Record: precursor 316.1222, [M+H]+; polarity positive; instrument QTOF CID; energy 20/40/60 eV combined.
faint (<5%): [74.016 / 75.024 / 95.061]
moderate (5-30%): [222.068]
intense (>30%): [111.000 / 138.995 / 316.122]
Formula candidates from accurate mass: C13H19FN3O3P (+0.4 ppm), C17H18ClN3O (+3.4 ppm), C12H23F2NO2S2 (+3.5 ppm), C8H22N5O4PS (+6.1 ppm), C15H22FNOS2 (+7.1 ppm); 41 CHNOPSFCl formulas within 10 ppm. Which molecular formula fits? C17H18ClN3O. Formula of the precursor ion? C17H19ClN3O+. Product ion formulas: 222.068 C12H13ClNO+, 138.995 C7H4ClO+, 111.000 C6H4Cl+. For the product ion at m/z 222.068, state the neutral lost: C5H6N2. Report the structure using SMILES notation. c1cncc(NC2CCN(C(=O)c3ccc(Cl)cc3)CC2)c1. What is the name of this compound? N-[1-(4-chlorobenzoyl)piperidin-4-yl]pyridin-3-amine.
